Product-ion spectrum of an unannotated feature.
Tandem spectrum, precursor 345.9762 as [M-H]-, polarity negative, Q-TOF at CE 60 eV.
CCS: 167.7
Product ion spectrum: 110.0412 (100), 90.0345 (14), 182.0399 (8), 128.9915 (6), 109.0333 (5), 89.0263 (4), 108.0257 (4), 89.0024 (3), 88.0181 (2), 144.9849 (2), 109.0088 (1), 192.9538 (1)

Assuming [M-H]-, subtracting the adduct gives 345.9762 + 1.0073 = 346.9835 Da for the neutral.
Mass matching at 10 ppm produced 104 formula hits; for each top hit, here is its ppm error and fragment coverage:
C14H6FN3O3S2 0.0 ppm, 100%
C13H8ClF2NO4S +1.2 ppm, 100%
C13H6Cl2F3N3O -1.5 ppm, 100%
Fragments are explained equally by C13H8ClF2NO4S and C14H6FN3O3S2; identified formula C13H8ClF2NO4S (+1.2 ppm, RDBE 9).
Candidate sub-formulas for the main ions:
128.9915 C6H3ClF-, loss of C7H4FNO4S
110.0412 C6H5FN-, loss of C7H2ClFO4S
109.0333 C6H4FN-, loss of C7H3ClFO4S
108.0257 C6H3FN-, loss of C7H4ClFO4S
90.0345 C6H4N-, loss of C7H3ClF2O4S
These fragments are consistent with 5-(3-chloro-5-fluorobenzenesulfonamido)-2-fluorobenzoic acid, C13H8ClF2NO4S (O=C(O)c1cc(NS(=O)(=O)c2cc(F)cc(Cl)c2)ccc1F).
Remember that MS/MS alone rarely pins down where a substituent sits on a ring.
